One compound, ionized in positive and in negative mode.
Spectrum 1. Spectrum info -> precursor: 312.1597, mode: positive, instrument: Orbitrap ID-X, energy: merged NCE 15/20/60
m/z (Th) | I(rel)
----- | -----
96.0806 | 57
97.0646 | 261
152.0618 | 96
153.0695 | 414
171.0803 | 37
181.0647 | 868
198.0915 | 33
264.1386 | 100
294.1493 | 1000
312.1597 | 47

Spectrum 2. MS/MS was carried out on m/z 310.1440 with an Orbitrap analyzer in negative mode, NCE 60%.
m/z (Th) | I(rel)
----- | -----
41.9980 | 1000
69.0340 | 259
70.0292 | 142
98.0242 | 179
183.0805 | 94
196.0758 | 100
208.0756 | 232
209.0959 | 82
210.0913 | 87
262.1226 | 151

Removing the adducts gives 311.1524 from 312.1597 as [M+H]+; 311.1513 from 310.1440 as [M-H]-.
What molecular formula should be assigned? C19H21NO3
Give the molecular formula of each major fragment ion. from the [M+H]+ precursor, 294.1493 C19H20NO2+, 264.1386 C18H18NO+, 181.0647 C13H9O+, 153.0695 C12H9+, 97.0646 C6H9O+
Predicted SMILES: C1COCCC1(O)CNC(=O)c1ccc(-c2ccccc2)cc1
